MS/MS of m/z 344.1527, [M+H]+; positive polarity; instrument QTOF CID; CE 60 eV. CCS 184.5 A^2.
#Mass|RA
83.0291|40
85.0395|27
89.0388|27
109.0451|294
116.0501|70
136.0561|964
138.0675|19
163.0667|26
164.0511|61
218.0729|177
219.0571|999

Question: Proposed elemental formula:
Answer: C17H18FN5O2
Question: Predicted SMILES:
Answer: Cc1ccc(F)c(-n2cc(O)c(C(=O)NCCCn3ccnc3)n2)c1
